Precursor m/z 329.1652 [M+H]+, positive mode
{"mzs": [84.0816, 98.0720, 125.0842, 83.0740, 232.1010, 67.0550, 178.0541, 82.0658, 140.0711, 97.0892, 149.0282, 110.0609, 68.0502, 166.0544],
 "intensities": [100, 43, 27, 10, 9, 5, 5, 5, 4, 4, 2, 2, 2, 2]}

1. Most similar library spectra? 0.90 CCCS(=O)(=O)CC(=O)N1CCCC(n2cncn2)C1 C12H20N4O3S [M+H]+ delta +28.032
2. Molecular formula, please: C14H24N4O3S
3. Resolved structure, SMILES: CCCS(=O)(=O)CC(=O)N1CCCC(n2nc(C)nc2C)C1
4. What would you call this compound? 1-[3-(3,5-dimethyl-1H-1,2,4-triazol-1-yl)piperidin-1-yl]-2-(propane-1-sulfonyl)ethan-1-one
5. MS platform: Bruker timsTOF Pro 2
6. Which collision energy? 40 eV
7. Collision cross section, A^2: 171.3
